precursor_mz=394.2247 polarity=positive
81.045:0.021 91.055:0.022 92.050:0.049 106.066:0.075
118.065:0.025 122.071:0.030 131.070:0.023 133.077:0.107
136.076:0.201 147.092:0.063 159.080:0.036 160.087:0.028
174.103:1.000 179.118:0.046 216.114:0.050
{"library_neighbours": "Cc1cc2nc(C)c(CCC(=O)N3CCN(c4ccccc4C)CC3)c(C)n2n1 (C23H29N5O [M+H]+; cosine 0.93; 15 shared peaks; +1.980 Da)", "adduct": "[M+H]+", "formula": "C22H27N5O2", "fragments": "216.114 C12H14N3O+, 179.118 C10H15N2O+, 174.103 C10H12N3+, 147.092 C9H11N2+, 136.076 C8H10NO+, 133.077 C8H9N2+, 106.066 C7H8N+, 92.050 C6H6N+", "smiles": "Cc1cc2nc(C)c(CCC(=O)N3CCN(c4ccccc4O)CC3)c(C)n2n1", "instrument": "Bruker timsTOF Pro 2", "collision_energy": "60 eV", "ccs": "198.7"}
